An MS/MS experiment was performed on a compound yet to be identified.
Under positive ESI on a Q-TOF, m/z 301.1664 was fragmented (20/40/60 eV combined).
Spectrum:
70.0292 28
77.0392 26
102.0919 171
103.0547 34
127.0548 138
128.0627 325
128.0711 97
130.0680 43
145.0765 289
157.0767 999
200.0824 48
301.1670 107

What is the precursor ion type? [M+H]+. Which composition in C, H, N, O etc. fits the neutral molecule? C16H20N4O2. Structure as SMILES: CC1COCCN1C(=O)NCc1ccc(-c2ccn[nH]2)cc1. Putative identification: 3-methyl-N-{[4-(1H-pyrazol-5-yl)phenyl]methyl}morpholine-4-carboxamide.
